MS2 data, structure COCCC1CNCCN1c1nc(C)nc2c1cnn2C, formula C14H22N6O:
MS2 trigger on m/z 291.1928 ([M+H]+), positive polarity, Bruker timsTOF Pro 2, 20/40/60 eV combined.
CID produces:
abundant, 30-100%: 190.110; 291.194 | less abundant, 5-30%: 147.067; 164.094; 188.094; 248.152; 259.167 | low abundance, 0-5%: 96.082; 176.094; 216.125; 231.136; 274.167
